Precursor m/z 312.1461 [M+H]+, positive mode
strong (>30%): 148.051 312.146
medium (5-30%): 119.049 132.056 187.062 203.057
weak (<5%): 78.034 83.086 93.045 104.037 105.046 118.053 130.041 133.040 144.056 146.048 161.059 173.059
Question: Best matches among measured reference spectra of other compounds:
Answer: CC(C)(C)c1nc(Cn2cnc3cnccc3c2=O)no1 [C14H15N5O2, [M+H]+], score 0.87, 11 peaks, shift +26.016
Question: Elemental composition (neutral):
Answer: C16H17N5O2
Question: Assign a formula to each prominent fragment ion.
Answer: 148.051 C7H6N3O+, 132.056 C7H6N3+
Question: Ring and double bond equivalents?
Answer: 11
Question: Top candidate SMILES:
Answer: O=c1c2ccncc2ncn1Cc1noc(C2CCCCC2)n1
Question: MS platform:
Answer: Bruker timsTOF Pro 2
Question: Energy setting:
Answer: stepped 20/40/60 eV
Question: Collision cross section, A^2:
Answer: 184.3
